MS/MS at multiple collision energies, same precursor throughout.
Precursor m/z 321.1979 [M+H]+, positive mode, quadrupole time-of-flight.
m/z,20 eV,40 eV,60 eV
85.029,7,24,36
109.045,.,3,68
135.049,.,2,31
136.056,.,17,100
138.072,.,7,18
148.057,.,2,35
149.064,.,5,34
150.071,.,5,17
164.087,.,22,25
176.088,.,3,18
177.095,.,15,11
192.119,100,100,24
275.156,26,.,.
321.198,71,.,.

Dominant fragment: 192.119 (C12H15FN+) at low energy, 136.056 (C8H7FN+) at high energy.
{"formula": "C18H25FN2O2", "smiles": "CCOC1CC1C(=O)NC1CCCN(c2ccc(F)cc2C)C1"}
